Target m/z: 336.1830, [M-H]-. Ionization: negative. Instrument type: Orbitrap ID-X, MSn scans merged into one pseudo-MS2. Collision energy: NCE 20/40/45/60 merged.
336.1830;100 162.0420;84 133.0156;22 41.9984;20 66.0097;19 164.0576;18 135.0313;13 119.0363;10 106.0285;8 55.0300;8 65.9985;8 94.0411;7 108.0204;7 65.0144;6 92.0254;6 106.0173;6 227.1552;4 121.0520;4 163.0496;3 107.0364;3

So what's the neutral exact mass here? 337.1903
Possible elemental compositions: C19H23N5O (0.0 ppm), C11H27N7O3S (+2.0 ppm), C16H24FN5O2 (-3.3 ppm), C16H29F2NO2S (+4.7 ppm), C17H28N3O2P (-4.9 ppm); 12 CHNOPSFCl formulas within 5 ppm
From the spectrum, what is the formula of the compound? C19H23N5O
Formula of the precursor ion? C19H22N5O-
The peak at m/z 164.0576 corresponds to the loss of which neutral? C13H16
Substructure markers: 41.9984 = cyanate
Translate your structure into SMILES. Cc1ccc(C2(CNc3nc4[nH]ncc4c(=O)[nH]3)CCCC2)c(C)c1
